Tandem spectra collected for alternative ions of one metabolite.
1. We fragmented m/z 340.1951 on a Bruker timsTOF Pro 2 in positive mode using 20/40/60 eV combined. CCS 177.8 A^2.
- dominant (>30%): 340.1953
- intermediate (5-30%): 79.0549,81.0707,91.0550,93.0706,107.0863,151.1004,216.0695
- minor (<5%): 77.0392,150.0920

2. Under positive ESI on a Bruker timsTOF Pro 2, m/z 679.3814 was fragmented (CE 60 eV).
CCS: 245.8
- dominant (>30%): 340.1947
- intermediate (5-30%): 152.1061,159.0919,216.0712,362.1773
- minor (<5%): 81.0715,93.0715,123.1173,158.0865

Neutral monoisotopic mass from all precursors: 339.1878 from 340.1951 as [M+H]+, 339.1871 from 679.3814 as [2M+H]+.
1. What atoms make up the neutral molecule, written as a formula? C18H29NO3S
2. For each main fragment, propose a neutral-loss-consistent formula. from the [2M+H]+ precursor, 340.1947 C18H30NO3S+; 152.1061 C9H14NO+; 123.1173 C9H15+; 93.0715 C7H9+; 81.0715 C6H9+
3. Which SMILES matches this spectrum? O=C(C(C1CCC1)C1CCC1)N1CCCC2(CCS(=O)(=O)C2)C1
